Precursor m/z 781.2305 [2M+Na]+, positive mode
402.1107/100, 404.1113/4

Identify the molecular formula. C17H21N3O5S
Can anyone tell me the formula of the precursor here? C34H42N6NaO10S2+
Instrument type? Bruker timsTOF Pro 2
CE: stepped 20/40/60 eV
CCS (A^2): 259.8
